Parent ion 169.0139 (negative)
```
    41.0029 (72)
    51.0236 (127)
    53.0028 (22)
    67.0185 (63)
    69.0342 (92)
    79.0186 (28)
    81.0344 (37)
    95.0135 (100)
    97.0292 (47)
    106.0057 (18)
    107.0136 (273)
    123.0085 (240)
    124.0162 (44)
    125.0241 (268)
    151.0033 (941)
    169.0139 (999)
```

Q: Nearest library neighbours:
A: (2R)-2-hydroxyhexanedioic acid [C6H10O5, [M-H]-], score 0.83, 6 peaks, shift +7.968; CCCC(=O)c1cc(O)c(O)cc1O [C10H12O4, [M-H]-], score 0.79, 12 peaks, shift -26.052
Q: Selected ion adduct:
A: [M-H]-
Q: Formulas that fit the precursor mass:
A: C5H8F2O2S (-0.8 ppm), C7H6O5 (-2.0 ppm)
Q: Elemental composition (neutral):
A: C7H6O5
Q: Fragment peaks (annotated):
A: 151.0033 C7H3O4-; 125.0241 C6H5O3-; 123.0085 C6H3O3-; 107.0136 C6H3O2-; 95.0135 C5H3O2-
Q: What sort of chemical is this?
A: Benzoic acids and derivatives
Q: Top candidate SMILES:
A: O=C(O)c1ccc(O)c(O)c1O
Q: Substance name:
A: 2,3,4-TRIHYDROXYBENZOIC ACID
Q: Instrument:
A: Orbitrap ID-X
Q: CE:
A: merged NCE 20/30/60
